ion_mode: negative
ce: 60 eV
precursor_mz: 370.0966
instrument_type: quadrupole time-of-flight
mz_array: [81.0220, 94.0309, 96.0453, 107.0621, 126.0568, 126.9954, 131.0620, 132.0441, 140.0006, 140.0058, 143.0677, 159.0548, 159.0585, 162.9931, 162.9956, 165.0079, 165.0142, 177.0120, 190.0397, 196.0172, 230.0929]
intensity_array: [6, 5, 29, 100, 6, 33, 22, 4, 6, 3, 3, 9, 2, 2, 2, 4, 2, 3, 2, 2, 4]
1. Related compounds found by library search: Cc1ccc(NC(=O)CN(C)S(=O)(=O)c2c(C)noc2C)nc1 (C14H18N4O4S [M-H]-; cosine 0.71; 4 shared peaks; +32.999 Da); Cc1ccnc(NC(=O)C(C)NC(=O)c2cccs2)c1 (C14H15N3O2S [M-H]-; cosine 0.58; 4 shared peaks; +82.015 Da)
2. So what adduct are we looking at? [M-H]-
3. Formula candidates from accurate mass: C19H18ClN3O3 (+0.6 ppm), C11H21F4NO6S (+3.5 ppm), C16H25Cl2F2NS (-3.8 ppm); 113 CHNOPSFCl formulas within 10 ppm
4. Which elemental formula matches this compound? C19H18ClN3O3
5. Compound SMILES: Cc1ccnc(NC(=O)CN(C)C(=O)C2=Cc3cc(Cl)ccc3OC2)c1
6. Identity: 2-[1-(6-chloro-2H-chromen-3-yl)-N-methylformamido]-N-(4-methylpyridin-2-yl)acetamide
